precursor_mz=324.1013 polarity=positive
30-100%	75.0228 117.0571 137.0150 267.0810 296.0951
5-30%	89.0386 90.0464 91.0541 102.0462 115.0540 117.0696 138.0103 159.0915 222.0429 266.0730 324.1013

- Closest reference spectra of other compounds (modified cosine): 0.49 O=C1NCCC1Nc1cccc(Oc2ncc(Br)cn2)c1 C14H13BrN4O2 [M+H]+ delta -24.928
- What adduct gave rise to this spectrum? [M+H]+
- Calculate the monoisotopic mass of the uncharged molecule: 323.0938
- Which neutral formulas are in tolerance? C17H14ClN5 (+0.8 ppm), C17H13F4NO (+2.2 ppm), C10H21F3NO3PS (+2.6 ppm), C15H10FN7O (+2.9 ppm); 36 CHNOPSFCl formulas within 5 ppm
- Formula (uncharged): C17H14ClN5
- Write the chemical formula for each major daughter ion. 137.0150 C8H6Cl+; 117.0571 C8H7N+; 102.0462 C8H6+; 89.0386 C7H5+; 75.0228 C6H3+
- Tentative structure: C1(c2ccc(Cl)cc2)=CC(c2ccc(C)cc2)n2nnnc2N1
- Instrument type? Orbitrap ID-X, MSn scans merged into one pseudo-MS2
- Collision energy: NCE 20/30/40/60 merged
